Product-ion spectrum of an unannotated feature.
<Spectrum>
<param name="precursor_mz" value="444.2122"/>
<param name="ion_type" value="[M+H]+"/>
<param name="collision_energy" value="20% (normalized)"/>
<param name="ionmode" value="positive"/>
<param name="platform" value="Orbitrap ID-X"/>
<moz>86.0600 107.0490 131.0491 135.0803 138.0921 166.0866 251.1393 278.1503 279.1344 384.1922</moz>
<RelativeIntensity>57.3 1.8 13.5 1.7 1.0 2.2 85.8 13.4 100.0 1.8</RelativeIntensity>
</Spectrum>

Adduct [M+H]+ -> M = 444.2122 - 1.0073 = 443.2049 Da
Formula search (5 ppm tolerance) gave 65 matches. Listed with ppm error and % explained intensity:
C18H30ClN7O4 +0.3 ppm, 100%
C17H30N7O5P +0.7 ppm, 100%
C23H29N3O6 -1.6 ppm, 100%
Coverage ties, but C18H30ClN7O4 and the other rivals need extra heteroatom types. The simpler C23H29N3O6 is right (-1.6 ppm; RDBE 11).
The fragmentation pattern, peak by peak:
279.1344 C14H19N2O4+, loss of C9H11NO2
278.1503 C14H20N3O3+, loss of C9H10O3
251.1393 C13H19N2O3+, loss of C10H11NO3
131.0491 C9H7O+, loss of C14H23N3O5
86.0600 C4H8NO+, loss of C19H22N2O5
What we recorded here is VHL Ligand 8, with formula C23H29N3O6 and SMILES C1C(O)CN(C(=O)C(c2cc(C)no2)C(C)C)C1C(=O)NC(CC(=O)O)c1ccccc1.
